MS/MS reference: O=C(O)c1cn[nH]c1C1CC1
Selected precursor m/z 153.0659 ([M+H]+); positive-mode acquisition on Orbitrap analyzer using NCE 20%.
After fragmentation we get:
30-100%:
135.055 [C7H7N2O+]; 153.066 [C7H9N2O2+]
5-30%:
80.049; 107.060 [C6H7N2+]; 125.034 [C5H5N2O2+]
0-5%:
81.044 [C4H5N2+]; 108.044; 109.076 [C6H9N2+]; 125.071 [C6H9N2O+]
